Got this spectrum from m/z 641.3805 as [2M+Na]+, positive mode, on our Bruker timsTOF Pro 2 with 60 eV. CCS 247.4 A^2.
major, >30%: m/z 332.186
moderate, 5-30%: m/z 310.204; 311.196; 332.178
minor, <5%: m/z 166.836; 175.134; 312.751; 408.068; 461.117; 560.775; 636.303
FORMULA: C18H23N5
SMILES: c1cnc(-c2ccnc(NC3CCC4CCCCC4C3)n2)cn1
